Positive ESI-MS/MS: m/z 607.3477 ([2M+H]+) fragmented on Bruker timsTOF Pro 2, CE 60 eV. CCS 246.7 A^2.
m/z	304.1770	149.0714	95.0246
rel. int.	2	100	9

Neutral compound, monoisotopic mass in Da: 303.1695
Which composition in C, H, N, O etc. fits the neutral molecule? C15H21N5O2
Determine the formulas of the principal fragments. 149.0714 C8H9N2O+, 95.0246 C4H3N2O+
SMILES: CN1C(=O)NC2CN(C(=O)c3cnn(C4CCC4)c3)CCC21
